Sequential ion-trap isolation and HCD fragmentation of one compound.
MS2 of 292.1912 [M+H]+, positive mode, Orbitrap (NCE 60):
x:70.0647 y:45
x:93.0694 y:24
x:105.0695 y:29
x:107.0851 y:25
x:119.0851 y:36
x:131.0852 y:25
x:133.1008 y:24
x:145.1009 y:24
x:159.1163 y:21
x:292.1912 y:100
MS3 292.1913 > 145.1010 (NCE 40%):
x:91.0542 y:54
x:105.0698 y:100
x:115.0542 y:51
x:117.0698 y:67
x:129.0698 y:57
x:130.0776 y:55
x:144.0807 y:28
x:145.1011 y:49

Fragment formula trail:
C17H26NO3+ -(C6H13NO3)-> C11H13+
FORMULA: C17H25NO3
CLASS: Stenine-type alkaloids
SMILES: CCC1C2CCCCN3C(=O)CC(C4C(C)C(=O)OC14)C23
NAME: 2-Oxostenine
MAIN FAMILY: Stemonaceae
